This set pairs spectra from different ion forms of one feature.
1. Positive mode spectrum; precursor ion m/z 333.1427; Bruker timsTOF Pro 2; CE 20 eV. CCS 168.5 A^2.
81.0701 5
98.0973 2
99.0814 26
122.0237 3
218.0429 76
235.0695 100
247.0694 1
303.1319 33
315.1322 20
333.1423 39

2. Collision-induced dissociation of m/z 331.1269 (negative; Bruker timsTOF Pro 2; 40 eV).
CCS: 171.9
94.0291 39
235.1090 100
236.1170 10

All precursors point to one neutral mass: 332.1354 from 333.1427 as [M+H]+, 332.1342 from 331.1269 as [M-H]-.
Which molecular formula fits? C15H19F3N2O3
Major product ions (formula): from the [M-H]- precursor, 236.1170 C12H16N2O3-; 235.1090 C12H15N2O3-; 94.0291 C5H4NO-
2D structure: CC(Oc1ncccc1C(=O)NCC1(CCO)CC1)C(F)(F)F
Chemical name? N-{[1-(2-hydroxyethyl)cyclopropyl]methyl}-2-[(1,1,1-trifluoropropan-2-yl)oxy]pyridine-3-carboxamide
